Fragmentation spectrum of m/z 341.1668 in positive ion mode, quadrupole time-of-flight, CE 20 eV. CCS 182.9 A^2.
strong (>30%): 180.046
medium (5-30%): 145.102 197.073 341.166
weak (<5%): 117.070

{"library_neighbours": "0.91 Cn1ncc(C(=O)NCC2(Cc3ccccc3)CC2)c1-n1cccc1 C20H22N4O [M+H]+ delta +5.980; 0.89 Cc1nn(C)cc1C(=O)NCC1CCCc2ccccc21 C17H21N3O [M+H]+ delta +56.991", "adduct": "[M+H]+", "candidate_formulas": "C17H22F2N2O3 (-1.0 ppm), C20H21FN2O2 (+2.4 ppm), C19H26ClFO2 (-3.0 ppm), C15H30ClO4P (+7.3 ppm), C17H25FN2O2S (-7.5 ppm); 46 CHNOPSFCl formulas within 10 ppm", "formula": "C20H21FN2O2", "fragments": "197.073 C9H10FN2O2+; 180.046 C9H7FNO2+; 145.102 C11H13+", "smiles": "CC(=O)Nc1cc(C(=O)NCC2(c3ccccc3C)CC2)ccc1F", "name": "3-acetamido-4-fluoro-N-{[1-(2-methylphenyl)cyclopropyl]methyl}benzamide"}
